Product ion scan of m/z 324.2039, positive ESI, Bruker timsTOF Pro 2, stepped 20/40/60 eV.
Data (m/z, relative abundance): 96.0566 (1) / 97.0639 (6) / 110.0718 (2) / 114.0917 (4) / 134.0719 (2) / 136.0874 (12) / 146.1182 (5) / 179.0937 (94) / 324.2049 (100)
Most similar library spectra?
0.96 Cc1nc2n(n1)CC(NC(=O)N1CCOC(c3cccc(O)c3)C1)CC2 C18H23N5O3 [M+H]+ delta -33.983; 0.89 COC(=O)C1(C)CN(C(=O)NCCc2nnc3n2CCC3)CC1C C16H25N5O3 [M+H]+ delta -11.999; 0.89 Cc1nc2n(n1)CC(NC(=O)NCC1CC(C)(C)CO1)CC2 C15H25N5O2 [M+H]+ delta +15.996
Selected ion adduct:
[M+H]+
Monoisotopic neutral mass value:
323.1957
Formulas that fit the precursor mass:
C12H26FN5O4 (-0.8 ppm), C15H25N5O3 (+2.7 ppm), C13H27F2N5S (+3.4 ppm), C15H25F4N3 (-5.7 ppm), C20H25N3O (-9.7 ppm); 15 CHNOPSFCl formulas within 10 ppm
Elemental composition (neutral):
C15H25N5O3
The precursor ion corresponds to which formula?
C15H26N5O3+
Output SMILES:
Cc1nc2n(n1)CC(NC(=O)N1CCOC(C)(COC)C1)CC2
Any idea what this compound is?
2-(methoxymethyl)-2-methyl-N-{2-methyl-5H,6H,7H,8H-[1,2,4]triazolo[1,5-a]pyridin-6-yl}morpholine-4-carboxamide
